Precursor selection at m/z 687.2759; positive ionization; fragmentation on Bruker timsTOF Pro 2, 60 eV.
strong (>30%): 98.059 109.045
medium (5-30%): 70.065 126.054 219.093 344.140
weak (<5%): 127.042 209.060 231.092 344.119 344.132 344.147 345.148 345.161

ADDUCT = [2M+H]+
FORMULA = C18H18FN3O3
DIAGNOSTIC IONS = 109.045 = fluorobenzyl; 70.065 = pyrrolinium (proline/pyrrolidine immonium)
SMILES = O=C(CN1CCCC1=O)Nc1ccc(=O)n(Cc2cccc(F)c2)c1
